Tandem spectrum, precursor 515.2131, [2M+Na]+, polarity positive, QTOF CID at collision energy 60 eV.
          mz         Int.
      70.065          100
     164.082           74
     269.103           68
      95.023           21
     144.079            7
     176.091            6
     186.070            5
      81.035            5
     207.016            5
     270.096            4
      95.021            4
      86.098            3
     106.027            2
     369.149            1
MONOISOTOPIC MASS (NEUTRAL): 246.1117. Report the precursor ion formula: C24H28N8NaO4+. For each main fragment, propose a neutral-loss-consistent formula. 164.082 C8H10N3O+, 144.079 C8H11NNa+, 95.023 C4H3N2O+, 81.035 C5H5O+, 70.065 C4H8N+. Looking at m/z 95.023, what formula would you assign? C4H3N2O+. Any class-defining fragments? 70.065 = pyrrolinium (proline/pyrrolidine immonium). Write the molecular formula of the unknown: C12H14N4O2. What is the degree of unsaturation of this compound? 8. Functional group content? amide, pyrrolidine, pyrazole. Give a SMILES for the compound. Cc1cc(C2CCCN2C(=O)c2cc[nH]n2)no1. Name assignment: 5-methyl-3-[1-(1H-pyrazole-3-carbonyl)pyrrolidin-2-yl]-1,2-oxazole.
